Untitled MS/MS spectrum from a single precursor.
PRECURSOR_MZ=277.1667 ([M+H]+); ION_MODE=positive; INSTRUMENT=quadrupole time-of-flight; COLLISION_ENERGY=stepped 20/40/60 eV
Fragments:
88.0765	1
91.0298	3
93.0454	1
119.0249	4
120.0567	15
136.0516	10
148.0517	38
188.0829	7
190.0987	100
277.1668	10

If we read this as [M+H]+, the neutral should be 277.1667 - 1.0073 = 276.1594 Da.
formula_candidates=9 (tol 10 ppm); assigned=C14H20N4O2; error=+2.9 ppm; rdbe=7
Going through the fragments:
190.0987 C10H12N3O+, loss of C4H9NO
188.0829 C10H10N3O+, loss of C4H11NO
148.0517 C7H6N3O+, loss of C7H15NO
136.0516 C6H6N3O+, loss of C8H15NO
120.0567 C6H6N3+, loss of C8H15NO2
The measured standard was 3-hydroxy-3-methyl-N-[2-(pyrrolidin-1-yl)pyridin-3-yl]azetidine-1-carboxamide (C14H20N4O2), SMILES CC1(O)CN(C(=O)Nc2cccnc2N2CCCC2)C1.
